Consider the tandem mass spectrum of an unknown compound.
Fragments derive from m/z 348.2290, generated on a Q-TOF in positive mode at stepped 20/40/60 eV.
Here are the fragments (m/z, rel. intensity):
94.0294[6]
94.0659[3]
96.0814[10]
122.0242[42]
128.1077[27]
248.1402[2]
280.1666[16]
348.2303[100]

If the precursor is [M+H]+, then M = 348.2290 - 1.0073 = 347.2217 Da.
How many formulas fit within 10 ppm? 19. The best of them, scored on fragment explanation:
C12H29N9OS +0.4 ppm, 61%
C19H29N3O3 +2.4 ppm, 100%
C14H30ClN7O +4.9 ppm, 94%
C12H26FN9O2 +6.8 ppm, 61%
Fragments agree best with C19H29N3O3, which has 7 rings plus double bonds and a +2.4 ppm error.
Going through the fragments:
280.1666 C14H22N3O3+, loss of C5H8
128.1077 C7H14NO+, loss of C12H16N2O2
122.0242 C6H4NO2+, loss of C13H26N2O
96.0814 C6H10N+, loss of C13H20N2O3
94.0294 C5H4NO+, loss of C14H26N2O2
What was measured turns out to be COC1CC(CN(C)C(=O)c2ccc(OC3CCCC3)nc2)N(C)C1, i.e. C19H29N3O3.
